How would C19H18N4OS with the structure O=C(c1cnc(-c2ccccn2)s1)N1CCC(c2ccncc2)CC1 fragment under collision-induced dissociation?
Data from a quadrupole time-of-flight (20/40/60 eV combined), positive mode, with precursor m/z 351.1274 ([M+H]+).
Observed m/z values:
117.0583 4
118.0654 4
120.0810 39
130.0654 6
131.0722 4
132.0807 3
144.0814 5
146.0967 6
161.0172 39
189.0121 31
351.1281 100
